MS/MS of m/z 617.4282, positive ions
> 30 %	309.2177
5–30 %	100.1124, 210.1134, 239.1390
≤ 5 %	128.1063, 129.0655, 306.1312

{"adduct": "[2M+H]+", "formula": "C17H28N2O3", "smiles": "CCC(CC)N1CC(C(=O)N2C3CCC2CC(O)C3)CC1=O", "name": "4-{3-hydroxy-8-azabicyclo[3.2.1]octane-8-carbonyl}-1-(pentan-3-yl)pyrrolidin-2-one", "instrument": "Bruker timsTOF Pro 2", "collision_energy": "stepped 20/40/60 eV", "ccs": "253.2"}
